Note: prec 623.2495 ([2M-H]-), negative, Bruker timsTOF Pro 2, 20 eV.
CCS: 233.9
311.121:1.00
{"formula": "C15H18F2N2O3", "precursor_ion": "C30H35F4N4O6-", "fragments": "311.121 C15H17F2N2O3-", "rdbe": "7"}
